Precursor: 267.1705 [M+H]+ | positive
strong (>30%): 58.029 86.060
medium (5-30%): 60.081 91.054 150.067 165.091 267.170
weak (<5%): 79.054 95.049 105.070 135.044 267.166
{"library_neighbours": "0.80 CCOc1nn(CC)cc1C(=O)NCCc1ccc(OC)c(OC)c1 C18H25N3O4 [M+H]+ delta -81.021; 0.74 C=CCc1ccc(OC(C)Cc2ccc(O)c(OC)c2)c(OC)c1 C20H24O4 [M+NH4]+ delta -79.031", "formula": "C14H22N2O3", "fragments": "165.091 C10H13O2+, 150.067 C9H10O2+, 135.044 C8H7O2+, 95.049 C6H7O+, 91.054 C7H7+, 86.060 C4H8NO+, 60.081 C3H10N+, 58.029 C2H4NO+", "rdbe": "5", "groups": "methoxy; urea; benzene ring", "smiles": "CCN(C)C(=O)NCCc1ccc(OC)c(OC)c1", "instrument": "Orbitrap ID-X, MSn scans merged into one pseudo-MS2", "collision_energy": "stepped or merged NCE 20/30/40/60"}
